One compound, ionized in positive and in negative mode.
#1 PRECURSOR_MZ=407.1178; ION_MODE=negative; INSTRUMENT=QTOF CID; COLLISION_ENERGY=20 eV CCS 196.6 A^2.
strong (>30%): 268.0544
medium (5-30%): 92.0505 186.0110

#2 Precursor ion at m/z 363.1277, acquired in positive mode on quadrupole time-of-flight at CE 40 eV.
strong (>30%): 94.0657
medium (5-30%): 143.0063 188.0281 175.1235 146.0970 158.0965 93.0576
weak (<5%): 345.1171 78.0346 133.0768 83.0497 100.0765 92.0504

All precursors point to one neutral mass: 362.1196 from 407.1178 as [M+HCOO]-, 362.1204 from 363.1277 as [M+H]+.
1. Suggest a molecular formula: C19H20ClFN2O2
2. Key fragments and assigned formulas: from the [M+H]+ precursor, 188.0281 C8H8ClFNO+, 175.1235 C11H15N2+, 146.0970 C10H12N+, 143.0063 C7H5ClF+, 94.0657 C6H8N+
3. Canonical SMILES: O=C(Cc1ccc(F)cc1Cl)N1CCC(O)(Cc2ccncc2)CC1
